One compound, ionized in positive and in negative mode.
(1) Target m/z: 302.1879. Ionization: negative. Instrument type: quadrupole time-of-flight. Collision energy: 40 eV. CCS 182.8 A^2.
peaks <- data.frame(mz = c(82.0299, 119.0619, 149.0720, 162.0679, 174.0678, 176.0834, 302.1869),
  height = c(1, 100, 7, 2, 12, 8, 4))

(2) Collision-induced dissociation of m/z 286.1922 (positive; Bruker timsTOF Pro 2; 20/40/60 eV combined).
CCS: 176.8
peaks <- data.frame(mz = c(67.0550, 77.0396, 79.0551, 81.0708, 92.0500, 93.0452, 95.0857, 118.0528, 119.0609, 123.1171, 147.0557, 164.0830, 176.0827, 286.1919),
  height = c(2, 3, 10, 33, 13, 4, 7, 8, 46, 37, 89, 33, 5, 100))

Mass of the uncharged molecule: 303.1952 from 302.1879 as [M-H]-, 303.1955 from 286.1922 as [M+H-H2O]+.
FORMULA	C17H25N3O2
FRAGMENTS	from the [M+H-H2O]+ precursor, 164.0830 C8H10N3O+, 147.0557 C8H7N2O+, 123.1171 C9H15+, 119.0609 C7H7N2+, 81.0708 C6H9+
SMILES	CC1(C)CCC(O)(CNC(=O)c2cnc(C3CC3)nc2)CC1
